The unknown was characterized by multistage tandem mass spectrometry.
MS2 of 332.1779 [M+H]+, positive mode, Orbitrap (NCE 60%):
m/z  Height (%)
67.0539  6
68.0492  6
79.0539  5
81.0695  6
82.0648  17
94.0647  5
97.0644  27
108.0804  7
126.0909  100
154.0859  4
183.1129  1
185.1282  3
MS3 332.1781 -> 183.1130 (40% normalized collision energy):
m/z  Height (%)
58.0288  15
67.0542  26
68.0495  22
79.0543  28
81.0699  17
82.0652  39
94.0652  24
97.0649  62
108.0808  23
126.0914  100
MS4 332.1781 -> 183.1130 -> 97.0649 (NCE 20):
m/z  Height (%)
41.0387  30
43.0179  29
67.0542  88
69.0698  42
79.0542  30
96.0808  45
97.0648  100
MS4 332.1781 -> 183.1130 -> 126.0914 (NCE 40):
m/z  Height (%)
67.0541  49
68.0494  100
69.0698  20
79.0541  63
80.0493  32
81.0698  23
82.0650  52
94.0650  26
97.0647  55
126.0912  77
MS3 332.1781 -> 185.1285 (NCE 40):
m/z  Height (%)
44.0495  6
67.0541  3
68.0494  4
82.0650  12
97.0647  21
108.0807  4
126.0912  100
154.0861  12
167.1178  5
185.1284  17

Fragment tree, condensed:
C15H24F2N3O3+ -(C6H9F2NO)-> C9H15N2O2+ -(C3H6N2O)-> C6H9O+
C15H24F2N3O3+ -(C6H9F2NO)-> C9H15N2O2+ -(C2H3NO)-> C7H12NO+
C15H24F2N3O3+ -(C6H7F2NO)-> C9H17N2O2+
FORMULA	C15H23F2N3O3
SMILES	C12COCCC1(C(=O)NC)CN(C(=O)NC1CCC(F)(F)C1)C2
